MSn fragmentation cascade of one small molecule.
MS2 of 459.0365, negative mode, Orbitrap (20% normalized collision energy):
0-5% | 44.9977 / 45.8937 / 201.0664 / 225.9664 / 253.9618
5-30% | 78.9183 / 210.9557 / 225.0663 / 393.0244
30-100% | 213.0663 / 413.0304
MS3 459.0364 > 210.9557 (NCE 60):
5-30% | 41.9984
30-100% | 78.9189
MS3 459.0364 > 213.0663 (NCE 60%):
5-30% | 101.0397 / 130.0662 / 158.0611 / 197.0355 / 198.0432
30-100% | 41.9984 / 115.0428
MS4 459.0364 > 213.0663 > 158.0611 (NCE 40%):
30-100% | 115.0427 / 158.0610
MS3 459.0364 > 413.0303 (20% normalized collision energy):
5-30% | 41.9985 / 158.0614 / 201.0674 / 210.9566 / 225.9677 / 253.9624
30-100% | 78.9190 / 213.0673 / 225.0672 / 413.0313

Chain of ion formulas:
C21H17BrFN2O4- -(C12H12N2O4)-> C9H5BrF-
C21H17BrFN2O4- -(C9H8BrFO2)-> C12H9N2O2- -(C2HNO)-> C10H8NO-
C21H17BrFN2O4- -(CH2O2)-> C20H15BrFN2O2-
Question: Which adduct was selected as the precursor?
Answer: [M+HCOO]-
Question: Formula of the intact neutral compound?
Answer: C20H16BrFN2O2
Question: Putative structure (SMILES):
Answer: Cn1cc(C(=O)NC2CC2c2ccc(Br)c(F)c2)c2ccccc2c1=O
Question: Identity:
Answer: N-[(1R,2S)-2-(4-bromo-3-fluorophenyl)cyclopropyl]-2-methyl-1-oxo-1,2-dihydroisoquinoline-4-carboxamide
